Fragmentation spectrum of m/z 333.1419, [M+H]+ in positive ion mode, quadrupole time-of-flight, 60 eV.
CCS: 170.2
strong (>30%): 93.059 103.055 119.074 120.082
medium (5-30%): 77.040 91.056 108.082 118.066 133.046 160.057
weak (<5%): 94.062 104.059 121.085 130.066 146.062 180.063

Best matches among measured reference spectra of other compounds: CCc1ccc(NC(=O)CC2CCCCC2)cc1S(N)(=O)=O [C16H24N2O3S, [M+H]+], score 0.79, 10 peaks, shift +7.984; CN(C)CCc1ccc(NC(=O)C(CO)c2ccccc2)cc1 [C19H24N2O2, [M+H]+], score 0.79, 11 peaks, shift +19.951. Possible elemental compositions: C12H24Cl2F2N4 (0.0 ppm), C13H16N8O3 (+0.3 ppm), C18H18F2N2O2 (+3.0 ppm); 61 CHNOPSFCl formulas within 10 ppm. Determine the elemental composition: C18H18F2N2O2. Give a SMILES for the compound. O=C(C(Cc1ccccc1)NC(=O)C(F)F)N(C)c1ccccc1.
